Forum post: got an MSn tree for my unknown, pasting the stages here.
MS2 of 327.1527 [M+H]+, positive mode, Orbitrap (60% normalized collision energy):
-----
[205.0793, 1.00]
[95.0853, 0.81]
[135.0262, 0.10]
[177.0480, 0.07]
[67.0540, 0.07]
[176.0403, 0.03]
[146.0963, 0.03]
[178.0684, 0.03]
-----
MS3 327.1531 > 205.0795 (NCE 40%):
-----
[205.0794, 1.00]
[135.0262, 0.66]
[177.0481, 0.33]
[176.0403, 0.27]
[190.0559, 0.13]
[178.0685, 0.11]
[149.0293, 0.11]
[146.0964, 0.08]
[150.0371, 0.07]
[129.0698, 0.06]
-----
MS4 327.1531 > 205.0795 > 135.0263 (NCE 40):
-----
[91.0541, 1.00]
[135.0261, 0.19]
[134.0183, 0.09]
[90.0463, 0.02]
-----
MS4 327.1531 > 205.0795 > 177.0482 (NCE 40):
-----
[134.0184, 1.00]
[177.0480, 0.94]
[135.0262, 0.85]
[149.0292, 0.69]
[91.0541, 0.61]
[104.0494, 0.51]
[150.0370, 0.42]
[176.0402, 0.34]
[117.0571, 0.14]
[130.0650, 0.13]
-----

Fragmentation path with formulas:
C19H23N2OS+ -(C8H10O)-> C11H13N2S+ -(C2H4)-> C9H9N2S+
FORMULA	C19H22N2OS
SMILES	CCc1ccc(-c2csc(NC(=O)C3CC4CCC3C4)n2)cc1
